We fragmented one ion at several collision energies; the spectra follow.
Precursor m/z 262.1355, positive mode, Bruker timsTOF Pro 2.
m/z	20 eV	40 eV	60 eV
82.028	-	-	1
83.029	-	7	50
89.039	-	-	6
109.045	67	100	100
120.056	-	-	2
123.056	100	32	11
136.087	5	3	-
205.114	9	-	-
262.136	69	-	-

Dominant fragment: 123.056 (C6H7N2O+) at low energy, 109.045 (C7H6F+) at high energy.
Adduct	[M+H]+
Formula	C14H16FN3O
Smiles	Cc1c(C(=O)N(C)Cc2ccccc2F)cnn1C
